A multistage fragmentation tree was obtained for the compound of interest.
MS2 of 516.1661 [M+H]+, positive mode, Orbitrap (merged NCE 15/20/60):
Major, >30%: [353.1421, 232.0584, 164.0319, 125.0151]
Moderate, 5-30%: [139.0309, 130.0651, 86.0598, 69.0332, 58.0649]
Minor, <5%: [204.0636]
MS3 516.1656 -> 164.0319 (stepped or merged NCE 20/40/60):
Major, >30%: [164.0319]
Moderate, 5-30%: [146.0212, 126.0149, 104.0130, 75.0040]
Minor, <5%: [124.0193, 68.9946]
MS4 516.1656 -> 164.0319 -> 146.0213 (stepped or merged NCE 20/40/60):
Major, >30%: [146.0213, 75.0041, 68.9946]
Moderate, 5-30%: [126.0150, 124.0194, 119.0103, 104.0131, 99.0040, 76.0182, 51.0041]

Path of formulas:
C27H26ClF3N3O2+ -(C21H21ClN2O)-> C6H5F3NO+ -(H2O)-> C6H3F3N+
Deduce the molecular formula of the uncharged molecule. C27H25ClF3N3O2
Which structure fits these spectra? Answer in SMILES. CC(NC(=O)C(C)(C)Oc1ccc(C(F)(F)F)cn1)C(Cc1ccc(Cl)cc1)c1cccc(C#N)c1
